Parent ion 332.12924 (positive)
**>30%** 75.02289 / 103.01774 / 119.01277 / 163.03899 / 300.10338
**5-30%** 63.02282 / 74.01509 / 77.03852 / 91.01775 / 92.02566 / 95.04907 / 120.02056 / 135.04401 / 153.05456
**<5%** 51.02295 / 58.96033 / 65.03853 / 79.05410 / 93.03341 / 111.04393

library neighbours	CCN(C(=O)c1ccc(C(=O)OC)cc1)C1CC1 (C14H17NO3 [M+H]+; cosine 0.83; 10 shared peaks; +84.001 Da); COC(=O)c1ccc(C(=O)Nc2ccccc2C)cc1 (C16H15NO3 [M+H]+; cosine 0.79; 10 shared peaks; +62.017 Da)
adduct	[M+H]+
neutral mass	331.1220
formula	C18H18FNO4
diagnostic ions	77.03852 = phenyl
smiles	COC(=O)c1ccc(C(=O)NCC(OC)c2cccc(F)c2)cc1
instrument	Orbitrap ID-X, MSn scans merged into one pseudo-MS2
collision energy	NCE 15/20/40/60 merged
